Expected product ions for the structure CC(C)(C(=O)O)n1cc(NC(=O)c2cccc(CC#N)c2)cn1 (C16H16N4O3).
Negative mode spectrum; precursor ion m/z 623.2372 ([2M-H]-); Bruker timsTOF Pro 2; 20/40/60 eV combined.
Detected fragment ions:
311.1157 999 C16H15N4O3-
267.1259 658 C15H15N4O-
225.0783 66 C12H9N4O-
240.1143 36 C14H14N3O-
